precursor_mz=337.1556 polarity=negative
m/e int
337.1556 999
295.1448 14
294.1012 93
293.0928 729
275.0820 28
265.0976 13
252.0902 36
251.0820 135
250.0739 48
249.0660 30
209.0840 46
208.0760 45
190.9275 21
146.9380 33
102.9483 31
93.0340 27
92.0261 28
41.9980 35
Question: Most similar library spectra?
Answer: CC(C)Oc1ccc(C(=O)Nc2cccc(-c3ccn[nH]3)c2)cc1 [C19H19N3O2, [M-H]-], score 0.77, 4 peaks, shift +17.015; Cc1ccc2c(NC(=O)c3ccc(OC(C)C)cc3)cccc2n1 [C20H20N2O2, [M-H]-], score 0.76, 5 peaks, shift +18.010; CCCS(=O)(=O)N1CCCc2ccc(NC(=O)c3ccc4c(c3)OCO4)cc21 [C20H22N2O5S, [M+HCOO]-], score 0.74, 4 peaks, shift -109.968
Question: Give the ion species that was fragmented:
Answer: [M-H]-
Question: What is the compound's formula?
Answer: C20H22N2O3
Question: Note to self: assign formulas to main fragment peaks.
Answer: 294.1012 C17H14N2O3-, 293.0928 C17H13N2O3-, 252.0902 C15H12N2O2-, 251.0820 C15H11N2O2-, 250.0739 C15H10N2O2-, 209.0840 C14H11NO-, 208.0760 C14H10NO-, 41.9980 CNO-
Question: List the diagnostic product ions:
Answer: 41.9980 = cyanate
Question: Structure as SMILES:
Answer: CC(=O)N1CCc2ccc(NC(=O)c3ccc(OC(C)C)cc3)cc21
Question: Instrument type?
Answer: Orbitrap ID-X
Question: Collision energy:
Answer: stepped or merged NCE 20/45/60
